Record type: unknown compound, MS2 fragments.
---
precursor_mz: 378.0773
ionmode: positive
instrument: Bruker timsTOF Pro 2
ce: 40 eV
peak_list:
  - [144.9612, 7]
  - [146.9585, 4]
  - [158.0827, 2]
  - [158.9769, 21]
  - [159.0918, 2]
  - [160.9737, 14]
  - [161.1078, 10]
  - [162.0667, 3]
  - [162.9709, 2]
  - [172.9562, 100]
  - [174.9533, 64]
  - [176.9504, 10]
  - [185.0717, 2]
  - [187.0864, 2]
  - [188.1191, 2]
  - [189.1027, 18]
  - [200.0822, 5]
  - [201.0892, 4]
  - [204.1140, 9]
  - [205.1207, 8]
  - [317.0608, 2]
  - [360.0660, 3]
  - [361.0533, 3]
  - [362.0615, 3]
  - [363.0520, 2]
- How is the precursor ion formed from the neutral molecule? [M+H]+
- Neutral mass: 377.0698
- Which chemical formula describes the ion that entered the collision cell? C18H18Cl2N3O2+
- Major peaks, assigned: 204.1140 C11H14N3O+, 189.1027 C11H13N2O+, 172.9562 C7H3Cl2O+, 161.1078 C10H13N2+, 144.9612 C6H3Cl2+
- Give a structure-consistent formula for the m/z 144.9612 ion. C6H3Cl2+
- Seeing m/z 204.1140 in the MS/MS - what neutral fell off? C7H4Cl2O
- Empirical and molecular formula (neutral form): C18H17Cl2N3O2
- What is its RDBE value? 11
- Which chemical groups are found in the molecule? amide, aniline nitrogen, benzene ring, pyrrolidine, aryl chloride
- Propose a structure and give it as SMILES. Clc1ccc(Cl)c(C(=O)Nc2cc(C(N)=O)ccc2N2CCCC2)c1
